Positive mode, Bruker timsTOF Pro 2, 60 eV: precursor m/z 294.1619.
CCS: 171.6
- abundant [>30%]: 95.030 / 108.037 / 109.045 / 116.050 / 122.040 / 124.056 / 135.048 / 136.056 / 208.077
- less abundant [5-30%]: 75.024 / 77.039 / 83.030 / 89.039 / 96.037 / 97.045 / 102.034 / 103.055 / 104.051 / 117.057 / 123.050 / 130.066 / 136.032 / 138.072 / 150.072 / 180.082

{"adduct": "[M+H]+", "formula": "C15H20FN3O2", "name": "4-[2-fluoro-4-(piperazine-1-carbonyl)phenyl]morpholine", "smiles": "O=C(c1ccc(N2CCOCC2)c(F)c1)N1CCNCC1"}
